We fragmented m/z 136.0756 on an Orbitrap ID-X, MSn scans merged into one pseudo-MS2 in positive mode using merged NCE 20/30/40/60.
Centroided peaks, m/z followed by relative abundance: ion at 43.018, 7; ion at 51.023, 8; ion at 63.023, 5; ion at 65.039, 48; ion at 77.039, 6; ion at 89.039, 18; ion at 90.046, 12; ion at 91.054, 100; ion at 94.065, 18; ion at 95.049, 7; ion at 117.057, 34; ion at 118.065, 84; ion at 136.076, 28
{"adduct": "[M+H]+", "formula": "C8H9NO", "smiles": "CC(=O)c1ccccc1N", "name": "2'-Aminoacetophenone"}
